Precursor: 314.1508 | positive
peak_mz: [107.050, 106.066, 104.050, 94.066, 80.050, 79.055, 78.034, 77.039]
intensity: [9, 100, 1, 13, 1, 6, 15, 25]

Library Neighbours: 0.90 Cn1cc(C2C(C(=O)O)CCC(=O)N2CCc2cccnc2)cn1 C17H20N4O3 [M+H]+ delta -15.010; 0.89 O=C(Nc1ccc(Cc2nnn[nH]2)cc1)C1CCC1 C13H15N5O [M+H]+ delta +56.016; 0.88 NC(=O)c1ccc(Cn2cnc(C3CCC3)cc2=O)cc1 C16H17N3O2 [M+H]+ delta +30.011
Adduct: [M+H]+
Formula: C17H19N3O3
Smiles: O=C(CNC(=O)COc1ccccc1)NCCc1ccccn1
Instrument: Bruker timsTOF Pro 2
Collision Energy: 60 eV
Ccs: 172.0
